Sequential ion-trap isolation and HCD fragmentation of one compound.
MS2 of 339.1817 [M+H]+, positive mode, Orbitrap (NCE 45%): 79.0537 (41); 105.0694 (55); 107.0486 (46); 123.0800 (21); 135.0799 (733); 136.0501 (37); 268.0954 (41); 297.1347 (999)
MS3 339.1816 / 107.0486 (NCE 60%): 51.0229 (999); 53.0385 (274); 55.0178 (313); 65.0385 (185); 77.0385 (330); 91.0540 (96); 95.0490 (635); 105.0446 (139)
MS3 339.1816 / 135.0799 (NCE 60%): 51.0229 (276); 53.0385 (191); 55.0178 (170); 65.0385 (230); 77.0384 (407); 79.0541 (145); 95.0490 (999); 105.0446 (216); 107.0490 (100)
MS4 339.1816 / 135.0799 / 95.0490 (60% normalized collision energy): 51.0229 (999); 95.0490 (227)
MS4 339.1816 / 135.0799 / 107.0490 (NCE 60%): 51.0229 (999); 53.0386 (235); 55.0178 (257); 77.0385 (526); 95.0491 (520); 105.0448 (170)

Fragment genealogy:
C19H23N4O2+, minus C12H16N4O gives C7H7O+
C19H23N4O2+, minus C10H12N4O gives C9H11O+, minus C3H4 gives C6H7O+
C19H23N4O2+, minus C10H12N4O gives C9H11O+, minus C2H4 gives C7H7O+
FORMULA	C19H22N4O2
SMILES	CCOc1cccc(CNc2nc3ccncc3n(C(C)C)c2=O)c1
NAME	2-{[(3-ETHOXYPHENYL)METHYL]AMINO}-4-(PROPAN-2-YL)-3H,4H-PYRIDO[3,4-B]PYRAZIN-3-ONE
